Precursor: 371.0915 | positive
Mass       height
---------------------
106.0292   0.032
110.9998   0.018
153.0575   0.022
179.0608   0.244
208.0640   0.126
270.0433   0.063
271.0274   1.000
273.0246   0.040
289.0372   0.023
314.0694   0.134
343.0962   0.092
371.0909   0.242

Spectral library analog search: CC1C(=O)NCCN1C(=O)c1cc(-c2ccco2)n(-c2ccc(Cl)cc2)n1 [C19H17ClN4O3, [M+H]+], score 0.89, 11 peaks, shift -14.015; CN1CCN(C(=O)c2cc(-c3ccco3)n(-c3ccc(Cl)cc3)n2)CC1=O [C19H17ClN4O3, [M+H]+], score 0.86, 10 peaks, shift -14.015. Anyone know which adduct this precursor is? [M+H]+. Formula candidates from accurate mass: C14H16FN4O5P (0.0 ppm), C15H18N2O7S (+2.0 ppm), C18H15ClN4O3 (+2.6 ppm), C10H22ClF2N2O6P (-8.1 ppm); 163 CHNOPSFCl formulas within 10 ppm. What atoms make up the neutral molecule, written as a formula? C18H15ClN4O3. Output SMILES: O=C1CN(C(=O)c2cc(-c3ccco3)n(-c3cccc(Cl)c3)n2)CCN1. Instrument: Bruker timsTOF Pro 2. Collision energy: stepped 20/40/60 eV. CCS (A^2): 188.4.
